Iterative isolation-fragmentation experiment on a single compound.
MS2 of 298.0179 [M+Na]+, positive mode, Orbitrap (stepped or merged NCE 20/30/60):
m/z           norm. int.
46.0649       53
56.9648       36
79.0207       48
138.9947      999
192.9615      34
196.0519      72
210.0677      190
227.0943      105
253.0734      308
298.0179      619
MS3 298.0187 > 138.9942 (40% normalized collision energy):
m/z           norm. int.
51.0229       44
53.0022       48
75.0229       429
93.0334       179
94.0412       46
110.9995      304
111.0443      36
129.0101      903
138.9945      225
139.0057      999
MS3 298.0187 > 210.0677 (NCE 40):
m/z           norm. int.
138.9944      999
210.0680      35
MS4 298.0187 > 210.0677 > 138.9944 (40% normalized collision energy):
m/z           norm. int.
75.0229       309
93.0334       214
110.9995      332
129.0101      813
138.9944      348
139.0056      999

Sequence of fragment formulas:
C10H13NNaO4S2+ -(C8H8NaS)-> C2H5NO4S+
What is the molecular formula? C10H13NO4S2
Report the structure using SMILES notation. Cc1ccc(S(=O)(=O)N2CCCC2C(=O)O)s1
